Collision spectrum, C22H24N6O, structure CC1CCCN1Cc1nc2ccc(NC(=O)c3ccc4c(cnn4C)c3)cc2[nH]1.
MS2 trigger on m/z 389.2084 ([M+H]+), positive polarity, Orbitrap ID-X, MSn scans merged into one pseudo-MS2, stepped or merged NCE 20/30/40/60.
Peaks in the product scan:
strong (above 30% of base peak): 159.055 [C9H7N2O+]	304.120 [C17H14N5O+]. medium (5-30%): 63.023 [C5H3+]	86.096 [C5H12N+]	90.034	98.096 [C6H12N+]	104.049	116.037 [C7H4N2+]	149.071	389.209 [C22H25N6O+]. weak (below 5%): 69.070 [C5H9+]	131.060 [C8H7N2+].
